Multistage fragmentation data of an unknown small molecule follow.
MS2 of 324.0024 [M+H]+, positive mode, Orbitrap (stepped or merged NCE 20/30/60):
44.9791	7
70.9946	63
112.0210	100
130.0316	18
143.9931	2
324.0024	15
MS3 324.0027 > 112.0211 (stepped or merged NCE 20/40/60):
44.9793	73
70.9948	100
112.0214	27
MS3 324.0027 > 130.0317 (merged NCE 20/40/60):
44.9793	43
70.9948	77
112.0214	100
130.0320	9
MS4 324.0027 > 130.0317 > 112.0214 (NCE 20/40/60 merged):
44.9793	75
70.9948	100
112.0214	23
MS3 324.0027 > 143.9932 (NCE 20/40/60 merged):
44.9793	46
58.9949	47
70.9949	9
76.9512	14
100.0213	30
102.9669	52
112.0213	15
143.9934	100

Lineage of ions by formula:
C13H11ClN3OS2+ -(C8H5ClN2OS)-> C5H6NS+
C13H11ClN3OS2+ -(C8H5ClN2O)-> C5H6NS2+
{"formula": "C13H10ClN3OS2", "smiles": "c1cc(-c2nnc(SCc3csc(C)n3)o2)ccc1Cl"}
